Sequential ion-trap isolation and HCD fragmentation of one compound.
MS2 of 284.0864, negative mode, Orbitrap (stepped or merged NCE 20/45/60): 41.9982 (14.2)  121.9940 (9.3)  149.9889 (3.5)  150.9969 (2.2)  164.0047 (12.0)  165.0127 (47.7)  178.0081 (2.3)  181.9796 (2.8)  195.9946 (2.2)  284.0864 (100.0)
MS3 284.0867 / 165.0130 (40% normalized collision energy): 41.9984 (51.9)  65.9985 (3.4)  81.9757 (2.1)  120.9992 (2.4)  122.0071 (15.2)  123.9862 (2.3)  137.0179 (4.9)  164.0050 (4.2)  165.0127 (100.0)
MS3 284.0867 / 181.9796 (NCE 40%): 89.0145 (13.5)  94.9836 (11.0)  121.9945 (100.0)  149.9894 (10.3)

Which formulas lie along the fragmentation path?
C15H14N3OS-, minus C8H9N gives C7H5N2OS-
ADDUCT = [M-H]-
FORMULA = C15H15N3OS
SMILES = c1(=O)nc(CNC(C)c2ccccc2)[nH]c2ccsc12
